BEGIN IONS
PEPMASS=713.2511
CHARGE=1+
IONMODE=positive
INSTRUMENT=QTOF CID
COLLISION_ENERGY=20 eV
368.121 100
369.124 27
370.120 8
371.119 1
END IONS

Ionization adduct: [2M+Na]+
Based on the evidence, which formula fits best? C18H20FN3OS
